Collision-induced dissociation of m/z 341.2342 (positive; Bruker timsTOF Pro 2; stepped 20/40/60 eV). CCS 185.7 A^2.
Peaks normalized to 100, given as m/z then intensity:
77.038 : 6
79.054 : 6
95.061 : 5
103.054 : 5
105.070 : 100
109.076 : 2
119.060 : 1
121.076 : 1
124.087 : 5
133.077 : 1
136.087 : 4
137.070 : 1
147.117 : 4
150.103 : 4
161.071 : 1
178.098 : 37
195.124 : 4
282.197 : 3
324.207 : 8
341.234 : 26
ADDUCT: [M+H]+
NEUTRAL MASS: 340.2263
DIAGNOSTIC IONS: 77.038 = phenyl
FORMULA: C20H28N4O
RDBE: 9
GROUPS: lactam; secondary amine; benzene ring; pyrazole
SMILES: CCC(Cc1ccc(C)cc1)NC1CCC(=O)NC1c1cnn(C)c1
